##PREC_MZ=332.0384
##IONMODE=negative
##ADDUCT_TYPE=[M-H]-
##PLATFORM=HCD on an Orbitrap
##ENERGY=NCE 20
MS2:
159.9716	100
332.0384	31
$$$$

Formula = C13H17Cl2N3OS
Smiles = S=C(NCCN1CCOCC1)Nc1ccc(Cl)c(Cl)c1
Name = N-(3,4-dichlorophenyl)-N'-[2-(4-morpholinyl)ethyl]thiourea
